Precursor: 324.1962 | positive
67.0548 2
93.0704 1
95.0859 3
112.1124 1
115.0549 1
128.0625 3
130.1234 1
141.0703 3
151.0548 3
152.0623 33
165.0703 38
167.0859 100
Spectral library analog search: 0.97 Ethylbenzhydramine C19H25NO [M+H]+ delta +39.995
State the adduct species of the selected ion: [M+H]+
Best-fit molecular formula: C21H25NO2
What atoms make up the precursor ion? C21H26NO2+
Inferred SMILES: CC1CC(CO)CCN1C(=O)Cc1ccc(-c2ccccc2)cc1
Instrument: Bruker timsTOF Pro 2
Energy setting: 60 eV
Collision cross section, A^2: 187.8
